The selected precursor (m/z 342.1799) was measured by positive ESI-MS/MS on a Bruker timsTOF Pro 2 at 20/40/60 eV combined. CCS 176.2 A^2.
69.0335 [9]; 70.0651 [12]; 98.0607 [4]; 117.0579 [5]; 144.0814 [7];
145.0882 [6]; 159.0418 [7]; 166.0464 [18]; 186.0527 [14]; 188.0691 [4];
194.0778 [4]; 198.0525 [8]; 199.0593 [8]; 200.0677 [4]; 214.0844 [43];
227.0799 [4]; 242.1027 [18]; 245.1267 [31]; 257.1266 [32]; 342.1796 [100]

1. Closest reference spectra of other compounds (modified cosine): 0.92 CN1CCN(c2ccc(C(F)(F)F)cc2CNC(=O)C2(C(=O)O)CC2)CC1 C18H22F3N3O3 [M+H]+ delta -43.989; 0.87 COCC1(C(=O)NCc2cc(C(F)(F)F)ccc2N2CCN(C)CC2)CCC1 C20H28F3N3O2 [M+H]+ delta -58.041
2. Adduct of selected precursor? [M+H]+
3. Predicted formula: C17H22F3N3O
4. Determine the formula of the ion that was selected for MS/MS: C17H23F3N3O+
5. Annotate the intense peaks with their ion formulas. 257.1266 C13H16F3N2+, 245.1267 C12H16F3N2+, 242.1027 C12H13F3N2+, 214.0844 C11H11F3N+, 186.0527 C9H7F3N+, 166.0464 C9H6F2N+, 70.0651 C4H8N+, 69.0335 C4H5O+
6. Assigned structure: CN1CCN(c2ccc(C(F)(F)F)cc2CNC(=O)C2CC2)CC1
7. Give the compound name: N-{[2-(4-methylpiperazin-1-yl)-5-(trifluoromethyl)phenyl]methyl}cyclopropanecarboxamide
